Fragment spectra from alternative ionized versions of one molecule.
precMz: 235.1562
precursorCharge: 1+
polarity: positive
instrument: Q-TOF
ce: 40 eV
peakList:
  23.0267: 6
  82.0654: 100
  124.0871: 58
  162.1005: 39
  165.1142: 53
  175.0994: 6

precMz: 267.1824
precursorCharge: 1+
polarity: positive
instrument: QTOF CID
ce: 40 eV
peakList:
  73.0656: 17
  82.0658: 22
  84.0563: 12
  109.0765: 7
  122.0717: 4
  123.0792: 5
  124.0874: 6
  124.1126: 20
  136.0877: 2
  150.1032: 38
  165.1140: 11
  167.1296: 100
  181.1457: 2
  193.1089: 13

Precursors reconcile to 266.1751 from 235.1562 as [M+H-CH3OH]+, 266.1751 from 267.1824 as [M+H]+.
- Empirical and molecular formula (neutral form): C13H22N4O2
- Fragment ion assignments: from the [M+H-CH3OH]+ precursor, 175.0994 C9H11N4+, 165.1142 C8H13N4+, 124.0871 C6H10N3+, 82.0654 C5H8N+
- 2D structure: CCC(OC)C(=O)N1CCC(c2nncn2C)CC1
